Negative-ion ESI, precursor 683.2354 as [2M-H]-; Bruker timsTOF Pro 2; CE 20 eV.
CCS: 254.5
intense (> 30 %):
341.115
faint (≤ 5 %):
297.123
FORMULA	C18H18N2O5
PRECURSOR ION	C36H35N4O10-
RDBE	11
GROUPS	carboxylic acid, amide, benzene ring, furan
SMILES	CN(C(=O)C1CC1)c1ccccc1C(=O)NCc1ccc(C(=O)O)o1
